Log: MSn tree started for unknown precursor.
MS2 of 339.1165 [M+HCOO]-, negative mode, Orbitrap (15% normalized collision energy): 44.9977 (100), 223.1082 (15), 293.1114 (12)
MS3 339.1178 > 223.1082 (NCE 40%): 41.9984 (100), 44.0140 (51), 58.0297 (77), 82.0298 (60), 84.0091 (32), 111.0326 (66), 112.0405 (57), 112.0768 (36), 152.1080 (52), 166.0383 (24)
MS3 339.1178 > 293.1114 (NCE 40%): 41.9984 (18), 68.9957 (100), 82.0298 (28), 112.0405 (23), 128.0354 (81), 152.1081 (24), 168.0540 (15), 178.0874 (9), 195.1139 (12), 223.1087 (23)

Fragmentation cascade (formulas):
C13H18F3N2O5- -(C2H3F3O2)-> C11H15N2O3-
C13H18F3N2O5- -(CH2O2)-> C12H16F3N2O3-
FORMULA: C12H17F3N2O3
SMILES: CC1(C)CN(C(=O)C2CCC(=O)N2)CC(C(F)(F)F)O1
